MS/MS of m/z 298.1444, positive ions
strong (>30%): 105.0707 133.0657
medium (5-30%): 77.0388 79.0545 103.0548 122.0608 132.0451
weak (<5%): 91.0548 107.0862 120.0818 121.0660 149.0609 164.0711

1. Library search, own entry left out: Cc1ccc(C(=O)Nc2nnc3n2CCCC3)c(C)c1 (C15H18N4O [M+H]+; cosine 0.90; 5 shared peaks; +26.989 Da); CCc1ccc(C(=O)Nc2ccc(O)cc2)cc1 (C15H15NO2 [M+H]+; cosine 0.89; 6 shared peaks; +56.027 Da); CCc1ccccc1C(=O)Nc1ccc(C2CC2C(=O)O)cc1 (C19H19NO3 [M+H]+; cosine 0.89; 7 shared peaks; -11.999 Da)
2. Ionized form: [M+H]+
3. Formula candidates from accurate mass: C11H25ClN3O2P (-0.6 ppm), C18H19NO3 (+2.1 ppm), C16H16FN5 (-6.2 ppm), C11H24FN3OS2 (+8.9 ppm), C15H23NO3S (-9.2 ppm); 25 CHNOPSFCl formulas within 10 ppm
4. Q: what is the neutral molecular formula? C18H19NO3
5. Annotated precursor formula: C18H20NO3+
6. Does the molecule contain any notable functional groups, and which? ester; amide; methoxy; benzene ring
7. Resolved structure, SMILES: COC(=O)Cc1ccc(NC(=O)c2cc(C)cc(C)c2)cc1
8. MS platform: Bruker timsTOF Pro 2
9. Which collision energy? 40 eV
10. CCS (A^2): 180.4
